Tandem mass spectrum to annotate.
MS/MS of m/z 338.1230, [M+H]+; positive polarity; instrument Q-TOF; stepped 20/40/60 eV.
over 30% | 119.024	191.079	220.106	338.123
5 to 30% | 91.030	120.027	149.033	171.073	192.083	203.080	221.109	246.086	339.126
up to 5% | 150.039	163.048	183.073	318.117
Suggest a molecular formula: C15H14F3N5O
Resolved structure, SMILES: N#Cc1cc(C(=O)N2CCCC(c3ncc(C(F)(F)F)[nH]3)C2)c[nH]1
